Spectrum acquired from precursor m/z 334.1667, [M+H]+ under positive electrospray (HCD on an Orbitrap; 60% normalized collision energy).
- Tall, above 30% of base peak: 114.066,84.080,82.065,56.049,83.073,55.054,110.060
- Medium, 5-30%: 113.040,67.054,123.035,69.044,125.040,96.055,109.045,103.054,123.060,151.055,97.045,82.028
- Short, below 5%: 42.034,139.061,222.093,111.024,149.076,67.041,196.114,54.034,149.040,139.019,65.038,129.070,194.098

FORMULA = C16H20FN5O2
SMILES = Cn1cnc(CNC(=O)N2CCCC2COc2ccc(F)cc2)n1
